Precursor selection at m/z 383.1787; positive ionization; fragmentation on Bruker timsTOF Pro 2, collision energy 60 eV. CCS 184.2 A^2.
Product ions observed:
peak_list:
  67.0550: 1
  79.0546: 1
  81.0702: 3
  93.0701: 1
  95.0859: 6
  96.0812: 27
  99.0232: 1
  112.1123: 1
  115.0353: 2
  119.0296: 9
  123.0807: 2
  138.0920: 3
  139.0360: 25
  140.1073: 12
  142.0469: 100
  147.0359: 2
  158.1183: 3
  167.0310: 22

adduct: [M+H]+
formula: C19H24F2N2O4
fragments: 142.0469 C7H6F2N+, 139.0360 C8H5F2+, 96.0812 C6H10N+
smiles: CC(=O)NC(CC(=O)N1CCCC(CCC(=O)O)C1)c1c(F)cccc1F
